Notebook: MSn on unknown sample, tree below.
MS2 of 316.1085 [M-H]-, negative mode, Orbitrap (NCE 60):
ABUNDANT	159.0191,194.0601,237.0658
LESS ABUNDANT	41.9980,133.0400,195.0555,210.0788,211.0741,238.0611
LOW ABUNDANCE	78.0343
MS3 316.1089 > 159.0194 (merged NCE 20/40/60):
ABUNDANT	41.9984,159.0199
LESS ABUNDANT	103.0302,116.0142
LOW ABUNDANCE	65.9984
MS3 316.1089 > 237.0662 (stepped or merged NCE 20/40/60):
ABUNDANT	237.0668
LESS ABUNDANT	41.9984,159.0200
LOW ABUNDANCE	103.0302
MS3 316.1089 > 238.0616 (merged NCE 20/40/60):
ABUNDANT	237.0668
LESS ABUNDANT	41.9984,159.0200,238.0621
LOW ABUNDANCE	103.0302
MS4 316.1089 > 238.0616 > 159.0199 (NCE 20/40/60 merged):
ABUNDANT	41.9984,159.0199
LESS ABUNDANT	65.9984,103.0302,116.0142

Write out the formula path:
C19H14N3O2- -(C11H11N)-> C8H3N2O2-
C19H14N3O2- -(C5H5N)-> C14H9N2O2-
C19H14N3O2- -(C6H6)-> C13H8N3O2- -(C5H5N)-> C8H3N2O2-
{"formula": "C19H15N3O2", "smiles": "O=C(Nc1ccc(NC(=O)c2cccnc2)cc1)c1ccccc1"}
